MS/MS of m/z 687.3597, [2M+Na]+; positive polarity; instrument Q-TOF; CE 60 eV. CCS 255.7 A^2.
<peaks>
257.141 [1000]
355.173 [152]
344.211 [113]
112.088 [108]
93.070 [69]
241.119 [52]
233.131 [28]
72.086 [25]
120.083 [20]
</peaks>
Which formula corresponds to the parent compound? C17H24N4O3. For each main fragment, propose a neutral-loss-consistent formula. 257.141 C14H17N4O+. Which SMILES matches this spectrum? COCCN(CCN(C)C)C(=O)c1coc(-c2ccnc(C)c2)n1. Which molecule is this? N-[2-(dimethylamino)ethyl]-N-(2-methoxyethyl)-2-(2-methylpyridin-4-yl)-1,3-oxazole-4-carboxamide.
